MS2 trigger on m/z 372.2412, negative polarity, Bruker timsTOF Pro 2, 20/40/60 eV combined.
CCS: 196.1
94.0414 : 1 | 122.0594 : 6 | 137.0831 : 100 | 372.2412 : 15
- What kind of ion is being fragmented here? [M-H]-
- What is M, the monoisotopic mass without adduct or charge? 373.2478
- Provide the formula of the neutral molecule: C20H31N5O2
- Top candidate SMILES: C1(NC(=O)CC2CCCC2)CCC(C(=O)Nc2cc(N(C)C)ncn2)CC1
